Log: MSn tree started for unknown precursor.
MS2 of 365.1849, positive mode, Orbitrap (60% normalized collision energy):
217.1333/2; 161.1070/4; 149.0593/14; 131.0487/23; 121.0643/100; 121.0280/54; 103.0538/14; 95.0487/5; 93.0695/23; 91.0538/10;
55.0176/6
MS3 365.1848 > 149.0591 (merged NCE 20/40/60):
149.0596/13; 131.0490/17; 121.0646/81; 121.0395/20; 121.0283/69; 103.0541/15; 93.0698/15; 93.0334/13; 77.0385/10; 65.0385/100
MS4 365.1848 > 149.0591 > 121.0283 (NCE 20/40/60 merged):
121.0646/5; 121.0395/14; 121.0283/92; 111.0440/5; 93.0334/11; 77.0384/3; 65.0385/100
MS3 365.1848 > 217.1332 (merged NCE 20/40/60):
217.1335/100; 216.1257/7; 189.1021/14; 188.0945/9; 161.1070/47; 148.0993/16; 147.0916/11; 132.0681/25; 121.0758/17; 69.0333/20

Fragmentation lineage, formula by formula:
C22H25N2O3+ -(C13H16N2O)-> C9H9O2+ -(C2H4)-> C7H5O2+
C22H25N2O3+ -(C9H8O2)-> C13H17N2O+
{"adduct": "[M+H]+", "formula": "C22H24N2O3", "smiles": "CCOc1ccccc1C(=O)Nc1ccc2c(c1)CCCN2C(=O)C1CC1"}
